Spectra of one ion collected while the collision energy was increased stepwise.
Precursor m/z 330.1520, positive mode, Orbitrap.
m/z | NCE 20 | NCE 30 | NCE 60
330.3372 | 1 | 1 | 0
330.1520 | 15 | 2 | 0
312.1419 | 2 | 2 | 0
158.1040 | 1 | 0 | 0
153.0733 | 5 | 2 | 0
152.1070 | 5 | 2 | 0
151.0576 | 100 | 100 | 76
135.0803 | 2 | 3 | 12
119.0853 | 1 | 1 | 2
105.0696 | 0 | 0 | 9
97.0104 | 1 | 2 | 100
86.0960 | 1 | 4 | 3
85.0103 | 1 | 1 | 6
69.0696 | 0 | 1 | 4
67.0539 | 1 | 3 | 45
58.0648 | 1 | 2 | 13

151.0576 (C9H11S+) is most intense at low collision energy but is overtaken by 97.0104 (C5H5S+) at high collision energy.
{"adduct": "[M+H]+", "formula": "C19H23NO2S", "smiles": "COc1cccc(CCNC(=O)C2(c3cccs3)CCCC2)c1"}
